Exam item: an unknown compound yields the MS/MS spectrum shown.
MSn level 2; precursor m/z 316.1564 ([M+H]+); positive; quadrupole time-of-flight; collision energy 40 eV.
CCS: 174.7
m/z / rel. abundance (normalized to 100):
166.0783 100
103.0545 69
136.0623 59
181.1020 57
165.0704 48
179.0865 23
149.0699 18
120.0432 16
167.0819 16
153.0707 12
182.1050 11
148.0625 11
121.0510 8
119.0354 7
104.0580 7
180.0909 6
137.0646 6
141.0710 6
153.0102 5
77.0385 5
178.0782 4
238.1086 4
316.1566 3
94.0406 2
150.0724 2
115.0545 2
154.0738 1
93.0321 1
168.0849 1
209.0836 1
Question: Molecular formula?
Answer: C19H17N5
Question: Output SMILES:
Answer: c1nc2ncnc(NCC(c3ccccc3)c3ccccc3)c2[nH]1
